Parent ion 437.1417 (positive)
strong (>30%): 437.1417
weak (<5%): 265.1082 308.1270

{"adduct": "[M+H]+", "neutral_mass": "436.1347", "candidate_formulas": "C13H16F4N10O3 (+0.3 ppm), C23H18F2N4O3 (-0.6 ppm), C16H25ClN4O8 (-3.8 ppm); 128 CHNOPSFCl formulas within 5 ppm", "formula": "C23H18F2N4O3", "smiles": "n12[nH]c(-c3ccccc3)cc1nc1c(c2=O)CCN(C(=O)COc2ccc(F)c(F)c2)C1", "instrument": "Orbitrap ID-X", "collision_energy": "NCE 20"}
